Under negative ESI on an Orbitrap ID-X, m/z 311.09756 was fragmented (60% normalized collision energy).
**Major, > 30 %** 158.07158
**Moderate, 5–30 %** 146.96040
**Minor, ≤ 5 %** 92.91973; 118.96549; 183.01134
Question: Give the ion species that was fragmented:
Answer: [M-H]-
Question: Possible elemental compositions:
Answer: C11H19F2N2O4P (-0.7 ppm), C16H16N4OS (+1.1 ppm), C11H20O10 (-2.6 ppm), C13H14F2N4O3 (+4.6 ppm); 23 CHNOPSFCl formulas within 5 ppm
Question: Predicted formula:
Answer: C16H16N4OS
Question: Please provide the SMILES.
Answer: n1(CCNC(=O)c2ccsc2)nc(-c2cccnc2)cc1C
